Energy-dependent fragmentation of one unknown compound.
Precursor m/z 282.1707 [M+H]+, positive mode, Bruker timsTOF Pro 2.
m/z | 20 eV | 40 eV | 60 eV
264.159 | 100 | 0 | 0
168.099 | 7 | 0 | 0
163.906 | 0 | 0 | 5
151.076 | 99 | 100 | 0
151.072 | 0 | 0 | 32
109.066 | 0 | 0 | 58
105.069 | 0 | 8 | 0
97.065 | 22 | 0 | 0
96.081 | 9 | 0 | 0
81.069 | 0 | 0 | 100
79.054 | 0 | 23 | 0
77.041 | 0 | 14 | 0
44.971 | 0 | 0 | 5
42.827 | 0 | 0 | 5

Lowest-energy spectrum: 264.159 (C15H22NO3+) on top. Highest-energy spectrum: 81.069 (C6H9+) on top.
Deduce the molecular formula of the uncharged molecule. C15H23NO4. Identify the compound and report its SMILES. Cc1oc(C(C)C)cc1C(=O)NCC1(O)CCOCC1.
